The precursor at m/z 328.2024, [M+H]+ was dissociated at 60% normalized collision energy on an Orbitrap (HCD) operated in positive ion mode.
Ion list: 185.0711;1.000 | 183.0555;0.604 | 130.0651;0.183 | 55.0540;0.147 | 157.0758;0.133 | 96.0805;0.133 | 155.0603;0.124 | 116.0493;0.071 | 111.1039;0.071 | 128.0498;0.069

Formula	C19H25N3O2
Smiles	COCc1c(C(=O)N2CC(C)CC(C)C2)cnn1-c1ccccc1
